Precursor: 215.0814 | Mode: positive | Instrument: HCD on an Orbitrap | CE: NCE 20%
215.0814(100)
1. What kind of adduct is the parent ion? [M+H]+
2. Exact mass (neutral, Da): 214.0742
3. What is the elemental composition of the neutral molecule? C12H10N2O2
4. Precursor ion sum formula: C12H11N2O2+
